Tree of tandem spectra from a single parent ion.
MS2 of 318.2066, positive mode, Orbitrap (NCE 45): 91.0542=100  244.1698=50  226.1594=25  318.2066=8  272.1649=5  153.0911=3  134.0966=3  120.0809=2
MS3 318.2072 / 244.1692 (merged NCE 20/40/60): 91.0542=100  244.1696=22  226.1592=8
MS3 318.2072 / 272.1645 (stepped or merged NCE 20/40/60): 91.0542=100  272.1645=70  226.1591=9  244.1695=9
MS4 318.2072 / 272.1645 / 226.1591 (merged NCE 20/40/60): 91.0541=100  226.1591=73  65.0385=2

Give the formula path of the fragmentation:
C19H28NO3+, minus C3H6O2 gives C16H22NO+
C19H28NO3+, minus C2H6O gives C17H22NO2+, minus CH2O2 gives C16H20N+
ADDUCT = [M+H]+
FORMULA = C19H27NO3
NAME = ethyl 2-benzyl-6-hydroxyoctahydro-8a(1H)-isoquinolinecarboxylate
SMILES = CCOC(=O)C12CCC(O)CC1CCN(Cc1ccccc1)C2
